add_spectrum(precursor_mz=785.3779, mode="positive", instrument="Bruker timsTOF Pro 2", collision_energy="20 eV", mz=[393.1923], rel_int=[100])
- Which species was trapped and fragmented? [2M+H]+
- What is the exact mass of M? 392.1848
- Formula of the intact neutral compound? C22H24N4O3
- Determine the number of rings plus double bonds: 13
